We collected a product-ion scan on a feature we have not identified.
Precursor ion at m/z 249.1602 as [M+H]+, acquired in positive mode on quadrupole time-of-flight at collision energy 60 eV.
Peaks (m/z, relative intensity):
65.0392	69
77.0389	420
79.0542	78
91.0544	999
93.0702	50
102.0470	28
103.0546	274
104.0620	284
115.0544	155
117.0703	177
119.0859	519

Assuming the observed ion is [M+H]+, M is 249.1602 - 1.0073 = 248.1529 Da.
With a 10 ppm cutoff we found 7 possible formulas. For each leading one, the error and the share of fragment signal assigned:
C7H20N8S -1.0 ppm, 6%
C14H20N2O2 +1.8 ppm, 100%
C7H17FN8O +8.0 ppm, 54%
In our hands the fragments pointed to C14H20N2O2: +1.8 ppm, RDBE 6.
Proposed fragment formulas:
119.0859 C9H11+, loss of C5H10N2O2
117.0703 C9H9+, loss of C5H12N2O2
115.0544 C9H7+, loss of C5H14N2O2
104.0620 C8H8+, loss of C6H13N2O2
103.0546 C8H7+, loss of C6H14N2O2
91.0544 C7H7+, loss of C7H14N2O2; benzyl/tropylium
77.0389 C6H5+, loss of C8H16N2O2; phenyl
The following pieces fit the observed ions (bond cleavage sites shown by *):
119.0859 *Cc1c(C)cccc1C
117.0703 *Cc1c(C)cccc1C
104.0620 *c1c(C)cccc1C
103.0546 *c1c(C)cccc1C
So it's Cc1cccc(C)c1CN1CCOC(C(N)=O)C1, which fits C14H20N2O2.
